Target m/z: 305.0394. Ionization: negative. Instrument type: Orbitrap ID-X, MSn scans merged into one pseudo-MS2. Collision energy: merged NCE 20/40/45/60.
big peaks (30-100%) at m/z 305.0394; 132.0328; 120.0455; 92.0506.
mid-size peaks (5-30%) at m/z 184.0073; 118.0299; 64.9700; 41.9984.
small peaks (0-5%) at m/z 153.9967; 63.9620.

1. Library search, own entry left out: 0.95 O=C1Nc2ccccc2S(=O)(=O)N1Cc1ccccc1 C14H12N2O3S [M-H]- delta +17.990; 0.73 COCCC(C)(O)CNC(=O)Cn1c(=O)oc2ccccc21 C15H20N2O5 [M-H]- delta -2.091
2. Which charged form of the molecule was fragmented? [M-H]-
3. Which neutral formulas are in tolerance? C14H11FN2O3S (-2.5 ppm), C6H13ClF2N6O2S (-3.4 ppm), C12H11ClN6S (+4.0 ppm); 40 CHNOPSFCl formulas within 5 ppm
4. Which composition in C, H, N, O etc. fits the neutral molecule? C14H11FN2O3S
5. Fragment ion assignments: 184.0073 C7H6NO3S-, 132.0328 C7H4N2O-, 120.0455 C7H6NO-, 92.0506 C6H6N-, 41.9984 CNO-
6. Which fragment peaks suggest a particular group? 41.9984 = cyanate
7. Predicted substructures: sulfonamide; urea; benzene ring; aryl fluoride
8. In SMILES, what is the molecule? O=C1Nc2ccccc2S(=O)(=O)N1Cc1ccc(F)cc1
